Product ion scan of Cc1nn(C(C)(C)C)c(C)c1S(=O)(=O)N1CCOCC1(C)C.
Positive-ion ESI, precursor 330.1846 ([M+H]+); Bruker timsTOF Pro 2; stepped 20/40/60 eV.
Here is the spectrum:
large	274.1228	159.0228	202.0652
medium	330.1851	276.1202	96.0683
small	151.1232	161.0200
CCS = 176.7
